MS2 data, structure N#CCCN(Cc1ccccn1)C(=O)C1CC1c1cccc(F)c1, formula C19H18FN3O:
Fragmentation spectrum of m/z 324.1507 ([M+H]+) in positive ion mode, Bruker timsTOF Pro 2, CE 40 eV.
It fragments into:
92.050 9 C6H6N+
109.045 8 C7H6F+
109.077 5
115.055 24
121.077 27
125.039 4
133.046 12 C9H6F+
135.061 81 C9H8F+
145.045 100 C10H6F+
162.103 11
163.056 48 C10H8FO+
173.052 13
